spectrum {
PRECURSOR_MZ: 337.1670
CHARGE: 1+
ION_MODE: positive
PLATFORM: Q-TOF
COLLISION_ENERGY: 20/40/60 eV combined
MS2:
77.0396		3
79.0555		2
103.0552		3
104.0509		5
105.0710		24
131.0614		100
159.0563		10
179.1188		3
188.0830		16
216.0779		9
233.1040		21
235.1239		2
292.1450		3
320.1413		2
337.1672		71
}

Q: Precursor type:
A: [M+H]+
Q: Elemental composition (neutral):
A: C19H20N4O2
Q: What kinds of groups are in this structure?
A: amide; benzene ring; pyridine
Q: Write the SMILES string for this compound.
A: CC(c1ccccc1)N(CC(N)=O)C(=O)Cc1c[nH]c2ncccc12
